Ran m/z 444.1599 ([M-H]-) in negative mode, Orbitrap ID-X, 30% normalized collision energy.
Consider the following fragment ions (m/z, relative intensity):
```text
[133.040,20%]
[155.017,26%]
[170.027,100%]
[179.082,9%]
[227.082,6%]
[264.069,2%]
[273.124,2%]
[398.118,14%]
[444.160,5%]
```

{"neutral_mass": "445.1671", "formula": "C22H27N3O5S", "rdbe": "11", "smiles": "CCOC(=O)Nc1ccc(NC(=O)C2CCN(S(=O)(=O)c3ccc(C)cc3)CC2)cc1"}
